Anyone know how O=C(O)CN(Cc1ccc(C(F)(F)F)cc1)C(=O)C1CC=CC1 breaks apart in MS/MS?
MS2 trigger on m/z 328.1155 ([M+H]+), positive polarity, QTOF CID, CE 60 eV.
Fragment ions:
BIG PEAKS	109.045 159.042
MID-SIZE PEAKS	67.055 119.030 139.036
SMALL PEAKS	65.040 83.030
Collision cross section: 172.3
